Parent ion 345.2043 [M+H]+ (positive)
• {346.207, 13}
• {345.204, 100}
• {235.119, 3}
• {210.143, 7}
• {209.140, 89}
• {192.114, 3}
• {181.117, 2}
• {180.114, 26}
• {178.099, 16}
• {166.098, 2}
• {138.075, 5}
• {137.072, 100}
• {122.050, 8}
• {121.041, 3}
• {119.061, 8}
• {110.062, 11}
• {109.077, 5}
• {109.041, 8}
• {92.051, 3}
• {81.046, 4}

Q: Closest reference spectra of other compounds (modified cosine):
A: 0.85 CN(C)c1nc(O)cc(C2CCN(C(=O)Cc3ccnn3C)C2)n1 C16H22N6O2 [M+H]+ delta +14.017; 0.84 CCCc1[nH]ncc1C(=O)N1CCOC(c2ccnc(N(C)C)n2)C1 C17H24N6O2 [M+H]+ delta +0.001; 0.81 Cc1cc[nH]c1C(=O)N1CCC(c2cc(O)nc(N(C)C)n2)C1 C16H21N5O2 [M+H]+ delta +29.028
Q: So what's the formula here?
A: C17H24N6O2
Q: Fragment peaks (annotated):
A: 209.140 C10H17N4O+, 180.114 C9H14N3O+, 137.072 C7H9N2O+
Q: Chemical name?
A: 2-(dimethylamino)-6-{1-[5-(propan-2-yl)-1H-pyrazole-4-carbonyl]pyrrolidin-3-yl}pyrimidin-4-ol
Q: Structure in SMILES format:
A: n1c(C2CCN(C(=O)c3cn[nH]c3C(C)C)C2)cc(O)nc1N(C)C
Q: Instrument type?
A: Bruker timsTOF Pro 2
Q: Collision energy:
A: 20/40/60 eV combined
Q: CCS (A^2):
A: 181.6
